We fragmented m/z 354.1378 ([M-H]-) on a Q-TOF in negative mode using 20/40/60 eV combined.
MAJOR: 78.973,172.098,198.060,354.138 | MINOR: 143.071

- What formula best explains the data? C17H25NO5S
- Precursor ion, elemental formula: C17H24NO5S-
- Equivalents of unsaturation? 6
- Please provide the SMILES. CCc1ccc(CS(=O)(=O)NCC(C(=O)O)C2CCOCC2)cc1
